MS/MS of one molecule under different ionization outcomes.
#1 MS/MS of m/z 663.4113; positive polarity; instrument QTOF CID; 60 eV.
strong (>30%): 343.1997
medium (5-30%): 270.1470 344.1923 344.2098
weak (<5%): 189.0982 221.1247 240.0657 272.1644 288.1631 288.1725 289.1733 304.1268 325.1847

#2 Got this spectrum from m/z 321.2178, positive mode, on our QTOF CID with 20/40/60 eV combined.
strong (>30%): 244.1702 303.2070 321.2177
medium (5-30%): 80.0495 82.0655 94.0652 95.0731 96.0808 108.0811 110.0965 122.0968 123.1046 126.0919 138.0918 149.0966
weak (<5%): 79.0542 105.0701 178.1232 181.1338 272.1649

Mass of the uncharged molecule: 320.2110 from 663.4113 as [2M+Na]+; 320.2105 from 321.2178 as [M+H]+.
formula	C18H28N2O3
fragments	from the [M+H]+ precursor, 303.2070 C18H27N2O2+, 244.1702 C16H22NO+, 96.0808 C6H10N+, 95.0731 C6H9N+, 80.0495 C5H6N+
smiles	CNC(=O)CC1(O)CCCN(CCOc2cc(C)ccc2C)C1
